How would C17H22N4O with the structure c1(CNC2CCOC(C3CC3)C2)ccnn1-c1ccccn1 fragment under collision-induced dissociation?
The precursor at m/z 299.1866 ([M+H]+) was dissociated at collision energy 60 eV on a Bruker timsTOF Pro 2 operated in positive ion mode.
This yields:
# >30%
78.0346 [C5H4N+], 105.0453 [C6H5N2+], 131.0610 [C8H7N2+], 158.0718 [C9H8N3+]
# 5-30%
118.0532 [C7H6N2+], 157.0641
# <5%
104.0498, 156.0561 [C9H6N3+]
Ion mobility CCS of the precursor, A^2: 171.4
